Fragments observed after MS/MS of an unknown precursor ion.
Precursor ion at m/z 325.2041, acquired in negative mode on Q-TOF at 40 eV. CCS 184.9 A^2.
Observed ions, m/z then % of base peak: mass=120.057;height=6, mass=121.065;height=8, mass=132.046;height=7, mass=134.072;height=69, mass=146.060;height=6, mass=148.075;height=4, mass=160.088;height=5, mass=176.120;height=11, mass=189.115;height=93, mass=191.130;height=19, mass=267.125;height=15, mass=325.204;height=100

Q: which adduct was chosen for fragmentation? [M-H]-
Elemental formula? C19H26N4O
SMILES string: COc1cc(CN2CCCC(c3n[nH]c(C4CC4)n3)C2)ccc1C
